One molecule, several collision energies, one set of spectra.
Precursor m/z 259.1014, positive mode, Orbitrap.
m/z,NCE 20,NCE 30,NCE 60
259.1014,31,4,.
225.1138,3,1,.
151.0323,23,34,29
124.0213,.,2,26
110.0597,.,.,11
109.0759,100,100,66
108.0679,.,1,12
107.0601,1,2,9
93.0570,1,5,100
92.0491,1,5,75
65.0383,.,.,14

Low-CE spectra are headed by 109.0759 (C6H9N2+); high-CE spectra are headed by 93.0570 (C6H7N+).
ADDUCT	[M+H]+
FORMULA	C13H14N4S
SMILES	Nc1ccc(N=C(S)Nc2ccc(N)cc2)cc1
NAME	1,3-bis(4-aminophenyl)thiourea
